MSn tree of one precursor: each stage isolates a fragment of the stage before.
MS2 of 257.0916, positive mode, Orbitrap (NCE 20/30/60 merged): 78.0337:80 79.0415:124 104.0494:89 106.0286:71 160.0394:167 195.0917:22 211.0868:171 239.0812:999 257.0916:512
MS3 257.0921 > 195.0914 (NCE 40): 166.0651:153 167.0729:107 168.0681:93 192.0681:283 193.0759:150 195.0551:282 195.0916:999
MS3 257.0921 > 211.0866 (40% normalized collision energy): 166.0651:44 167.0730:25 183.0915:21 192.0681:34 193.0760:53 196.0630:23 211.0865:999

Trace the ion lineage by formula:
C14H13N2O3+ -(CH2O3)-> C13H11N2+
C14H13N2O3+ -(CH2O2)-> C13H11N2O+
Adduct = [M+H]+
Formula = C14H12N2O3
Smiles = Cc1cccc(C(=O)O)c1NC(=O)c1ccncc1
